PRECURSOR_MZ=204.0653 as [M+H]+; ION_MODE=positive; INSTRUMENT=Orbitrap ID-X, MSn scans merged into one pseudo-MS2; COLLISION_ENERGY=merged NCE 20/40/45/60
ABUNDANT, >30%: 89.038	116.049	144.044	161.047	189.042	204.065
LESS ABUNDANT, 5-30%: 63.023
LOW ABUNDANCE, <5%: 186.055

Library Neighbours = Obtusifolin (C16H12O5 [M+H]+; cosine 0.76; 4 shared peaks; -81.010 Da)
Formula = C11H9NO3
Fragments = 189.042 C10H7NO3+; 186.055 C11H8NO2+; 161.047 C9H7NO2+; 144.044 C9H6NO+; 116.049 C8H6N+
Smiles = COc1ccc(C(=O)O)c2cnccc12
